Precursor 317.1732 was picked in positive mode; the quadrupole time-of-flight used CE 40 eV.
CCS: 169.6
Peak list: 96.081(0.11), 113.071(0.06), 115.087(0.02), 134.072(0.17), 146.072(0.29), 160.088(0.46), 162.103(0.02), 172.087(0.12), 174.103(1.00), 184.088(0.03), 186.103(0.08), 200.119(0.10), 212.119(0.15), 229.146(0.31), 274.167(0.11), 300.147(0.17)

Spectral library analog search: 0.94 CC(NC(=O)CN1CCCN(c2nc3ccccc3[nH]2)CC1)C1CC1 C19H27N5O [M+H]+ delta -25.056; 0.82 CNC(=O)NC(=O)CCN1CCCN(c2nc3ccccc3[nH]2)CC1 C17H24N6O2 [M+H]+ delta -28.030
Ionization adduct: [M+H]+
Possible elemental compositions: C20H25FS (-0.6 ppm), C17H23F3O2 (+2.9 ppm), C15H20N6O2 (+3.6 ppm), C17H26F2OS (-4.2 ppm); 30 CHNOPSFCl formulas within 10 ppm
Formula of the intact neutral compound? C15H20N6O2
Report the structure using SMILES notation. NC(=O)NC(=O)CN1CCCN(c2nc3ccccc3[nH]2)CC1
